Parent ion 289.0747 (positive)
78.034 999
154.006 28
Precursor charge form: [M+H]+
Monoisotopic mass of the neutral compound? 288.0666
Formula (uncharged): C15H13ClN2O2
Fragment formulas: 78.034 C5H4N+
What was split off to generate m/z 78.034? C10H10ClNO2
Proposed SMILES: n1ccccc1C(=O)N1CC(C)Oc2ccc(Cl)cc21
Instrument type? Bruker timsTOF Pro 2
Collision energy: 60 eV
Collision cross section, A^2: 162.8
